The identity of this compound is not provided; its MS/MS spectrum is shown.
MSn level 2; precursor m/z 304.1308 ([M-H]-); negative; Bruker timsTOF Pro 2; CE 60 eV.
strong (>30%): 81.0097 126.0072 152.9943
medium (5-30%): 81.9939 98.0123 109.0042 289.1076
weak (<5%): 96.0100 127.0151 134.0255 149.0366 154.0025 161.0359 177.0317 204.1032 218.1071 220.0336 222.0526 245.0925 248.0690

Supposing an [M-H]- ion, M works out to 304.1308 + 1.0073 = 305.1381 Da.
Candidate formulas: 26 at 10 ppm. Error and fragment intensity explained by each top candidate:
C10H22F3N3O2S -1.3 ppm, 62%
C15H19N3O4 +1.7 ppm, 99%
C13H21F2N3OS +2.4 ppm, 78%
C10H20ClN7O2 +4.5 ppm, 95%
C9H20N7O3P +5.1 ppm, 60%
In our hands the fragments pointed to C15H19N3O4: +1.7 ppm, RDBE 8.
Breaking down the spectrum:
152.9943 C5HN2O4-, loss of C10H17N
126.0072 C4H2N2O3-, loss of C11H16NO
109.0042 C4HN2O2-, loss of C11H17NO2
98.0123 C3H2N2O2-, loss of C12H16NO2
81.0097 C3HN2O-, loss of C12H17NO3
Substructure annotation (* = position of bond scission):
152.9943 *Oc1c(C(*)=O)[nH]c(=O)[nH]c1=O
126.0072 *Oc1c(*)[nH]c(=O)[nH]c1=O
109.0042 *c1[nH]c(=O)[nH]c(=O)c1*
The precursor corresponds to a C15H19N3O4 species with structure COc1c(C(=O)N2CC3C4CCC(C4)C3C2)[nH]c(=O)[nH]c1=O.
